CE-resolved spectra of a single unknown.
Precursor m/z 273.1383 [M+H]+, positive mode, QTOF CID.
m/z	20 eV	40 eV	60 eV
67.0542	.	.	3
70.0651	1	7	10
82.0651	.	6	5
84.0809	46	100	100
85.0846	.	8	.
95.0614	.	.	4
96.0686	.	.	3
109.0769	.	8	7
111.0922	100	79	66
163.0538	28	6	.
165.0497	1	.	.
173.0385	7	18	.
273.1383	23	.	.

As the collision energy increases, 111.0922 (C6H11N2+) gives way to 84.0809 (C5H10N+) as the dominant ion.
fragments	173.0385 C6H9N2O2S+; 163.0538 C5H11N2O2S+; 111.0922 C6H11N2+; 84.0809 C5H10N+
formula	C11H20N4O2S
smiles	C1CNCC(NS(=O)(=O)c2c(C)nn(C)c2C)C1
